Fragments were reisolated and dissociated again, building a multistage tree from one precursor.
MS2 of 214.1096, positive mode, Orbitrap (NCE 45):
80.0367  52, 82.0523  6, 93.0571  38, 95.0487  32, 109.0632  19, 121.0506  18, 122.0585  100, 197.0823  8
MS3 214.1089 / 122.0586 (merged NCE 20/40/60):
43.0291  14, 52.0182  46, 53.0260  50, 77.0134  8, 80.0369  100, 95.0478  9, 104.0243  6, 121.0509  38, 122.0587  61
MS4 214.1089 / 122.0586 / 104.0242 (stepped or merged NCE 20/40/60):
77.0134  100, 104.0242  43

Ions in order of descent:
C11H12N5+, minus C6H6N gives C5H6N4+, minus H4N gives C5H2N3+
- Which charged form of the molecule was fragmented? [M+H]+
- Which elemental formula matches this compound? C11H11N5
- Which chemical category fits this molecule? Aminopyridines and derivatives
- Annotated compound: phenazopyridine
- Assigned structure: Nc1ccc(N=Nc2ccccc2)c(N)n1
